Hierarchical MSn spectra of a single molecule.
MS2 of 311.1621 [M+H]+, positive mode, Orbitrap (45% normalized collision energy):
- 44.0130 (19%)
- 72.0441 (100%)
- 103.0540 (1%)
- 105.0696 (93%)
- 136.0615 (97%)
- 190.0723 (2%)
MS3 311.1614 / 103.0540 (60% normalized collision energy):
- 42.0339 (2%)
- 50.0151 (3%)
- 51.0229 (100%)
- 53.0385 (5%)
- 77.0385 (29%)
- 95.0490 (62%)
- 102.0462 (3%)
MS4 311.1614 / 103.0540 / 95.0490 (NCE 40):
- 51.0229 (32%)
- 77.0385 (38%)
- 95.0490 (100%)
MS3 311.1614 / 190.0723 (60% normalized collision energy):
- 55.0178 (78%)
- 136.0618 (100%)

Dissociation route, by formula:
C16H19N6O+, minus C8H12N6O gives C8H7+
C16H19N6O+, minus C8H11N gives C8H8N5O+
Which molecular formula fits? C16H18N6O. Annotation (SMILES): Nc1ncnc2c1ncn2CCC(=O)NC(C)c1ccccc1.
